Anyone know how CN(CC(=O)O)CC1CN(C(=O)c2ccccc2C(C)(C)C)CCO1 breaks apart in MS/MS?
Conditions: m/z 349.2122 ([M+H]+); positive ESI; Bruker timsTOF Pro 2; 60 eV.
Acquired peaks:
**ABUNDANT (>30%)** 91.0543 128.0623 [C10H8+] 143.0861 [C11H11+] 161.0963 [C11H13O+]
**LESS ABUNDANT (5-30%)** 105.0700 120.0816 [C8H10N+] 127.0538 [C10H7+] 115.0547 [C9H7+] 141.0702 [C11H9+]
**LOW ABUNDANCE (<5%)** 93.0708 77.0389 [C6H5+] 117.0698 [C9H9+] 145.0649 [C10H9O+] 131.0499 [C9H7O+] 103.0534
